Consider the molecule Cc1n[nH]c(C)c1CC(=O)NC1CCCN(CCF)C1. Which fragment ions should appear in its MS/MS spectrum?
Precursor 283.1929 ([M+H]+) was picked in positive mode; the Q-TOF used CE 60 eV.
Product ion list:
strong (>30%): 109.077 102.072 130.103
medium (5-30%): 110.097 68.050 74.040 82.064 84.081 76.056 128.088 80.049 97.089
CCS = 167.4
